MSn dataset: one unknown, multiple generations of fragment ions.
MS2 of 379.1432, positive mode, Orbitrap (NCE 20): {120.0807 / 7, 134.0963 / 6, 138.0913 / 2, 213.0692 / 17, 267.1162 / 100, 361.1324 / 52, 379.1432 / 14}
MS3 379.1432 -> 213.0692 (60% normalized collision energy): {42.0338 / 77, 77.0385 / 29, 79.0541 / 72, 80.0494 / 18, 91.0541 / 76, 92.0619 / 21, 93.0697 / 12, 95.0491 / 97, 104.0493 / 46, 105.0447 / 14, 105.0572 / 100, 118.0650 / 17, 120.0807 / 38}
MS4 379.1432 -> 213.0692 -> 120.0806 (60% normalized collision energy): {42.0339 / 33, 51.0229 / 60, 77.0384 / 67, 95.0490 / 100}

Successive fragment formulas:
C17H23N4O4S+ -(C8H10N2O2)-> C9H13N2O2S+ -(CH3NO2S)-> C8H10N+
{"adduct": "[M+H]+", "formula": "C17H22N4O4S", "smiles": "CN(C)c1cccc(S(=O)(=O)N2CCCC(n3cc(C(=O)O)cn3)C2)c1"}
